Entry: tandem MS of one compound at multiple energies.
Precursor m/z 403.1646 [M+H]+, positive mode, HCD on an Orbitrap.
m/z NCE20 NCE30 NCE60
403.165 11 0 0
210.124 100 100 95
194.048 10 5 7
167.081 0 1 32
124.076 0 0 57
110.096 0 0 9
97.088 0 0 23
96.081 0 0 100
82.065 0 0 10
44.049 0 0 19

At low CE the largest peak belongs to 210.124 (C10H16N3O2+); by high CE, 96.081 (C6H10N+) is largest.
Q: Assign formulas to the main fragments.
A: 210.124 C10H16N3O2+, 194.048 C9H9ClN3+, 167.081 C8H11N2O2+, 124.076 C7H10NO+, 97.088 C6H11N+, 96.081 C6H10N+, 44.049 C2H6N+
Q: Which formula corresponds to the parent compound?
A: C19H23ClN6O2
Q: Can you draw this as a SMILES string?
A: Cn1c(CN2CCC(C3(C)NC(=O)NC3=O)CC2)nnc1-c1ccc(Cl)cc1
